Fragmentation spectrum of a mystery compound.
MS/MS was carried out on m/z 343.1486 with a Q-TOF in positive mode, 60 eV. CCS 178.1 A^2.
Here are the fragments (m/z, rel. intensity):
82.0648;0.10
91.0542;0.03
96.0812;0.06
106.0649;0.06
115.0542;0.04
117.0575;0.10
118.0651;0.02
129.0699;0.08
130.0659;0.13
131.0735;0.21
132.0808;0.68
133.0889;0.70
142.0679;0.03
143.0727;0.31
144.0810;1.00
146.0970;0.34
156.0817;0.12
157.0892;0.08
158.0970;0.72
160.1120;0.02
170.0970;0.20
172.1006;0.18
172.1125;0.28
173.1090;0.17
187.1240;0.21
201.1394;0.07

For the [M+H]+ case the neutral comes to 343.1486 - 1.0073 = 342.1413 Da.
Of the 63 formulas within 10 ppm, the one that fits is C19H22N2O2S (+3.3 ppm, RDBE 10).
Interpretation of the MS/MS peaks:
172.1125 C12H14N+, loss of C7H9NO2S
158.0970 C11H12N+, loss of C8H11NO2S
146.0970 C10H12N+, loss of C9H11NO2S
144.0810 C10H10N+, loss of C9H13NO2S
143.0727 C10H9N+, loss of C9H14NO2S
133.0889 C9H11N+, loss of C10H12NO2S
132.0808 C9H10N+, loss of C10H13NO2S
It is 5-(benzenesulfonyl)-2,8-dimethyl-1H,2H,3H,4H,4aH,5H,9bH-pyrido[4,3-b]indole, C19H22N2O2S; SMILES string Cc1ccc2c(c1)C1CN(C)CCC1N2S(=O)(=O)c1ccccc1.
